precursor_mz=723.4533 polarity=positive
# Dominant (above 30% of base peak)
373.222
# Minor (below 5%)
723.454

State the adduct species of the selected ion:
[2M+Na]+
Neutral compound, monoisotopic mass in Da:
350.2318
Best-fit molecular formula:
C18H30N4O3
Which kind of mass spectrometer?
Bruker timsTOF Pro 2
CE:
20 eV
CCS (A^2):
264.9
